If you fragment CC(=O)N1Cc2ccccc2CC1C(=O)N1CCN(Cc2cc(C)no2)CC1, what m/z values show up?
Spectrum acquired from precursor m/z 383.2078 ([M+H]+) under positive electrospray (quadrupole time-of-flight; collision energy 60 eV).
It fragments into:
strong (>30%): 132.081 [C9H10N+]
medium (5-30%): 130.065 [C9H8N+]
weak (<5%): 115.054 [C9H7+] 117.058 [C8H7N+]
